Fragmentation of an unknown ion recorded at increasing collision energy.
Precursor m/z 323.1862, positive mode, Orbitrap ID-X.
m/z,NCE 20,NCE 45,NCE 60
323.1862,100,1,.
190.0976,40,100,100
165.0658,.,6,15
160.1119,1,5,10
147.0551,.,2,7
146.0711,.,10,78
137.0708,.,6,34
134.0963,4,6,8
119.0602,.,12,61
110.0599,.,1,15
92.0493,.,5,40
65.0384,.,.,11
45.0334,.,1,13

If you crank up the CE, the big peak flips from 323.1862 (C19H23N4O+) to 190.0976 (C10H12N3O+).
ADDUCT: [M+H]+
FRAGMENTS: 190.0976 C10H12N3O+, 146.0711 C8H8N3+, 119.0602 C7H7N2+, 110.0599 C6H8NO+, 65.0384 C5H5+
FORMULA: C19H22N4O
SMILES: O=C(NCCN1CCc2ccccc2C1)c1cc(C2CC2)ncn1
